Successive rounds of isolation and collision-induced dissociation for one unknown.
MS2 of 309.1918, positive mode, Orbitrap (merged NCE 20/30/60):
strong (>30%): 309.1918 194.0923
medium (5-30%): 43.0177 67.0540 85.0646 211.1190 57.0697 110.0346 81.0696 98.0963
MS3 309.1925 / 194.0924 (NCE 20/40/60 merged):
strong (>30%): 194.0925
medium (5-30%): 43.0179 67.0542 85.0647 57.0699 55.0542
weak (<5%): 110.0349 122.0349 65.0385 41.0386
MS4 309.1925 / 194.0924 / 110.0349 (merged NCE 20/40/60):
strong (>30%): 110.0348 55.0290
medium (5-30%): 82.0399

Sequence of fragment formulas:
C15H25N4O3+, minus C6H13NO gives C9H12N3O2+, minus C5H8O gives C4H4N3O+
Q: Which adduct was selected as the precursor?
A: [M+H]+
Q: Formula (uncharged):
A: C15H24N4O3
Q: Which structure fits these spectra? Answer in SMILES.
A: O=C(Nc1cnn(CC2CCCO2)c1)NC1CCC(O)CC1
